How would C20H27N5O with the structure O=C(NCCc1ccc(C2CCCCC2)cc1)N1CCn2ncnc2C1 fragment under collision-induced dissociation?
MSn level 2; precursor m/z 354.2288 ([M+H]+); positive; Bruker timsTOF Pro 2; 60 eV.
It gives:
m_z = { 105.070, 125.082, 119.086, 123.067, 103.055, 79.054, 91.054, 110.035 };
ab = { 100, 32, 24, 18, 18, 17, 17, 14 };
CCS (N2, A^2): 187.4
